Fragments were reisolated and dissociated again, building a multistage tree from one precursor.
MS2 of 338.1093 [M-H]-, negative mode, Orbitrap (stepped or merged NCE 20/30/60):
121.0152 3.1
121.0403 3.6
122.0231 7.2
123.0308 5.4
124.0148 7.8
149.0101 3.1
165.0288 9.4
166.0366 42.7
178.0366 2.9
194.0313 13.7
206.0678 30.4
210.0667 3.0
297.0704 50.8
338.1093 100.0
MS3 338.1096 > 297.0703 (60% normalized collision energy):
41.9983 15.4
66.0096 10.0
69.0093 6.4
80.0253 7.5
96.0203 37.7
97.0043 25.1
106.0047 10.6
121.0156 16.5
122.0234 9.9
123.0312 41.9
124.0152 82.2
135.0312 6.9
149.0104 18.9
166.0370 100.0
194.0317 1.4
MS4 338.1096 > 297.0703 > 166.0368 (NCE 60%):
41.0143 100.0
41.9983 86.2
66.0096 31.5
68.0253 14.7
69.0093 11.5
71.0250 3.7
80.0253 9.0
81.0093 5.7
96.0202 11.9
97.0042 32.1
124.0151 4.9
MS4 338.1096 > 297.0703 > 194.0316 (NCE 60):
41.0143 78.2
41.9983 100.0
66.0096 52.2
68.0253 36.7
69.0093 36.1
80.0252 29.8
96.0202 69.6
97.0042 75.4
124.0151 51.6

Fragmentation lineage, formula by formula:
C13H16N5O6- -(C3H5)-> C10H11N5O6- -(C5H7O4)-> C5H4N5O2-
C13H16N5O6- -(C3H5)-> C10H11N5O6- -(C4H7O3)-> C6H4N5O3-
Q: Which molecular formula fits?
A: C13H17N5O6
Q: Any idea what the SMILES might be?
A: C=CCn1c(=O)n(C2OC(CO)C(O)C2O)c2[nH]c(N)nc(=O)c21
